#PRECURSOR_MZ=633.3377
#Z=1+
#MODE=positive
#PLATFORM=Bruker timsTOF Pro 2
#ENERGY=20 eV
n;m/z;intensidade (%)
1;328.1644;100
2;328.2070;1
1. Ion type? [2M+Na]+
2. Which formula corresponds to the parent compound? C16H23N3O3
3. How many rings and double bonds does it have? 7
